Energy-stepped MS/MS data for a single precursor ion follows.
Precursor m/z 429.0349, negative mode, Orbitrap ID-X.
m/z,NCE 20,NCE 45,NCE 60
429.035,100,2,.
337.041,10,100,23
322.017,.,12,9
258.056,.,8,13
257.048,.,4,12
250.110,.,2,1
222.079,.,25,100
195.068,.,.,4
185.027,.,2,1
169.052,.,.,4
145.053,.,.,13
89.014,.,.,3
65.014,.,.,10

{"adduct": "[M-H]-", "formula": "C17H19ClN2O5S2", "smiles": "c1(OC)ccc(S(=O)(=O)Nc2ccc(Cl)c(N3CCCS3(=O)=O)c2)cc1C"}
